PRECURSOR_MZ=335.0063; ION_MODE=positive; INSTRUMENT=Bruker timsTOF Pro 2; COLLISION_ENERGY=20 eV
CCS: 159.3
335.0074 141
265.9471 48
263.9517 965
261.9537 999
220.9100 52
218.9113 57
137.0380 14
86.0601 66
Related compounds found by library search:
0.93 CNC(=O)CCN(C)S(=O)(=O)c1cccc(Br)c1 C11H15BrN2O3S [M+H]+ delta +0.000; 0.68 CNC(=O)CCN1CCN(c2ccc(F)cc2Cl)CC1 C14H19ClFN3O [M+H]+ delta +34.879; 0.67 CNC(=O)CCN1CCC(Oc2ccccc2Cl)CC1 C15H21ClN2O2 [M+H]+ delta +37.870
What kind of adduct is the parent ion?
[M+H]+
Formula:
C11H15BrN2O3S
Structure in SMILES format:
CNC(=O)CCN(C)S(=O)(=O)c1ccccc1Br
